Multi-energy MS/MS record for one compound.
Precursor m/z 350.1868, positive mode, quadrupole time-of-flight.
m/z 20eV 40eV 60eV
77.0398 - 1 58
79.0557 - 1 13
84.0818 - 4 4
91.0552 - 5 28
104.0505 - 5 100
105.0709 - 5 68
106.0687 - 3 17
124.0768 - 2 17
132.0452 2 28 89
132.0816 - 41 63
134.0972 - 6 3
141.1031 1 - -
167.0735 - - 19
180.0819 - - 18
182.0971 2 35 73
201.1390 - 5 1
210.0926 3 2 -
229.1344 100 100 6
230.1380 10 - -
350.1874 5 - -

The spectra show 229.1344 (C14H17N2O+) as the strongest signal at low energy, with 104.0505 (C7H6N+) taking its place at high energy.
Give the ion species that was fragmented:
[M+H]+
Provide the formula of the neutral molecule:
C21H23N3O2
Connectivity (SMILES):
C=CCN1CCC(NC(C(=O)Nc2ccccc2)c2ccccc2)C1=O
